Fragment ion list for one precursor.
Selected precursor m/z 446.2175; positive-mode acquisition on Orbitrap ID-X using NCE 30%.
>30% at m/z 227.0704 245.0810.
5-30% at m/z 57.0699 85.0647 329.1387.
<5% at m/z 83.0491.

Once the [M+NH4]+ adduct is accounted for, M = 446.2175 - 18.0338 = 428.1837 Da.
5 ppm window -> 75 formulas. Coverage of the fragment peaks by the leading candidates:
C15H30FN4O7P +0.1 ppm, 100%
C24H28O7 +0.4 ppm, 100%
C18H35ClFN2O2PS +1.7 ppm, 100%
C15H22F2N10O3 -1.8 ppm, 68%
Result: C24H28O7 (+0.4 ppm, RDBE 11). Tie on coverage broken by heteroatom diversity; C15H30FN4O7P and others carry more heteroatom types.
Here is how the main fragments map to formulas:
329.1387 C19H21O5+, loss of C5H11NO2
245.0810 C14H13O4+, loss of C10H19NO3
227.0704 C14H11O3+, loss of C10H21NO4
85.0647 C5H9O+, loss of C19H23NO6
57.0699 C4H9+, loss of C20H23NO7; butyl cation
Parts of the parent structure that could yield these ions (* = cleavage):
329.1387 *C1c2c(ccc3ccc(=O)oc23)OC(C)(C)C1OC(=O)CC(C)C
227.0704 *C1c2c(ccc3ccc(=O)oc23)OC(C)(C)C1*
85.0647 *C(=O)CC(C)C
57.0699 *CC(C)C
What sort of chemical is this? Coumarins and derivatives / Pyranocoumarins
Which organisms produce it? Glehnia littoralis
The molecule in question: [8,8-dimethyl-10-(3-methylbut-2-enoyloxy)-2-oxo-9,10-dihydropyrano[2,3-f]chromen-9-yl] 3-methylbutanoate (C24H28O7), SMILES CC(C)=CC(=O)OC1c2c(ccc3ccc(=O)oc23)OC(C)(C)C1OC(=O)CC(C)C.
